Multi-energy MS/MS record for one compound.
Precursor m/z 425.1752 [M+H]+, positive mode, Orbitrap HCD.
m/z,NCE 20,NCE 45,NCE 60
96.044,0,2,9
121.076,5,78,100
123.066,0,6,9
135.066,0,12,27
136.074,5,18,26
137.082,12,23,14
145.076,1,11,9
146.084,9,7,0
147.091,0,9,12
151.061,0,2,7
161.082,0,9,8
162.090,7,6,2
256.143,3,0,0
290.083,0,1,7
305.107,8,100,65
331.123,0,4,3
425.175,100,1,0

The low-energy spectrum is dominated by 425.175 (C21H25N6O2S+), the high-energy spectrum by 121.076 (C7H9N2+).
1. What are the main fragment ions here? 305.107 C14H17N4O2S+, 147.091 C9H11N2+, 145.076 C9H9N2+, 137.082 C6H9N4+, 136.074 C6H8N4+, 135.066 C6H7N4+, 121.076 C7H9N2+
2. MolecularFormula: C21H24N6O2S
3. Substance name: 5-(4-ETHYLBENZENESULFONYL)-2-[4-(PYRIDIN-2-YL)PIPERAZIN-1-YL]PYRIMIDIN-4-AMINE
4. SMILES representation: CCc1ccc(S(=O)(=O)c2cnc(N3CCN(c4ccccn4)CC3)nc2N)cc1
